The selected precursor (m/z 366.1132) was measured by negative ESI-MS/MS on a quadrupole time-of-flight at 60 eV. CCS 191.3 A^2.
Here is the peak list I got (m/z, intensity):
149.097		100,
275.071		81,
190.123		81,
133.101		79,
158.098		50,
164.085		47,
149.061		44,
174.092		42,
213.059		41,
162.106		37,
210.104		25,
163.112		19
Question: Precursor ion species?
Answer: [M-H]-
Question: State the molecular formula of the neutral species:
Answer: C16H21N3O5S
Question: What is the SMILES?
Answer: COc1ccc(C(C)(C)C)cc1S(=O)(=O)Nc1cnn(C)c1C(=O)O
